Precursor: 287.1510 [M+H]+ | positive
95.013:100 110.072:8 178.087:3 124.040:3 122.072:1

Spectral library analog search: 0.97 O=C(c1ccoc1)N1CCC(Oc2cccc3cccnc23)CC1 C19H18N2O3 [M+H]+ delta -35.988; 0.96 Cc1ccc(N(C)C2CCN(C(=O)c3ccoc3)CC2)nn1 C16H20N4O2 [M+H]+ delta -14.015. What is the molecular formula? C15H18N4O2. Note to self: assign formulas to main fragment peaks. 178.087 C10H12NO2+; 124.040 C6H6NO2+; 110.072 C5H8N3+; 95.013 C5H3O2+. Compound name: N-[1-(furan-3-carbonyl)piperidin-4-yl]-N-methylpyridazin-3-amine. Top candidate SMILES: CN(c1cccnn1)C1CCN(C(=O)c2ccoc2)CC1. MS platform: Bruker timsTOF Pro 2. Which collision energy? 40 eV. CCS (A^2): 167.2.
